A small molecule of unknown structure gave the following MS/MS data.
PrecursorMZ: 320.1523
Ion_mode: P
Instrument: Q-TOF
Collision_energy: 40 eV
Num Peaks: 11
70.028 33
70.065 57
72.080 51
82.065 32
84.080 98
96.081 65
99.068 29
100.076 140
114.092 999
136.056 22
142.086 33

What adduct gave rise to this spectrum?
[M+H]+
Which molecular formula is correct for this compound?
C15H18FN5O2
What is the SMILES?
Cc1cc(-c2nnn(CC(=O)N3CCOC(C)C3)n2)ccc1F
